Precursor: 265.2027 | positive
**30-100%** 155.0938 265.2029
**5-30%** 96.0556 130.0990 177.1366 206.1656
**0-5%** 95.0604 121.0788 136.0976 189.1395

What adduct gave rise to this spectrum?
[M+H]+
Possible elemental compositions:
C14H24N4O (+1.6 ppm), C11H25FN4O2 (-2.8 ppm), C12H29N2O2P (-4.7 ppm), C13H29ClN2O (-5.4 ppm), C13H28O5 (+6.6 ppm); 6 CHNOPSFCl formulas within 10 ppm
Deduce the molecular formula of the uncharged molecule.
C14H24N4O
Annotated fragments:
206.1656 C12H20N3+; 189.1395 C12H17N2+; 155.0938 C6H11N4O+; 96.0556 C4H6N3+
In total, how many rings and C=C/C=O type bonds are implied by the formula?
5
Connectivity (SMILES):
CC1(C)CC(C)C(Nc2cnn(CC(=O)NC)c2)C1
Instrument:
Bruker timsTOF Pro 2
Which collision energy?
20 eV
CCS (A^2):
170.8
